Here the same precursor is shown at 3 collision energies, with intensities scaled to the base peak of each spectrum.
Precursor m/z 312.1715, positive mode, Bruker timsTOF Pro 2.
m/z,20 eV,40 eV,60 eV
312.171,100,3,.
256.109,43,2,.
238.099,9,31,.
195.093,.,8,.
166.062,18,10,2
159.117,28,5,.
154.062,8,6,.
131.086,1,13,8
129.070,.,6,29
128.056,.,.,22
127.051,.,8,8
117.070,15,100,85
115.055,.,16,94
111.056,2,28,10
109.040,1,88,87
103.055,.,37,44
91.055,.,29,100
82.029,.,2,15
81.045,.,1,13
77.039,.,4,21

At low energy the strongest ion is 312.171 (C18H22N3O2+), but at high energy 91.055 (C7H7+) outgrows it.
Ionized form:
[M+H]+
Q: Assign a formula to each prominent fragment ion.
256.109 C14H14N3O2+; 238.099 C14H12N3O+; 166.062 C7H8N3O2+; 159.117 C12H15+; 131.086 C10H11+; 129.070 C10H9+; 117.070 C9H9+; 115.055 C9H7+
Identify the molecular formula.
C18H21N3O2
Can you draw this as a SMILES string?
COc1nccc(C(=O)N2CC(c3ccccc3)CC2(C)C)n1
